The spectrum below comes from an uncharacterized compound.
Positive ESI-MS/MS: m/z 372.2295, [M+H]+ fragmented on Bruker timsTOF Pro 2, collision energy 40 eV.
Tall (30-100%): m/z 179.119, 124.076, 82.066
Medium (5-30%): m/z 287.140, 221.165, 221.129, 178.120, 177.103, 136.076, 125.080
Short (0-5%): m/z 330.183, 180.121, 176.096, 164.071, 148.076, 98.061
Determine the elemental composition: C21H29N3O3. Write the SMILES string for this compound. Cc1noc(C)c1C(C)C(=O)N1CCN(c2ccccc2OC(C)C)CC1.
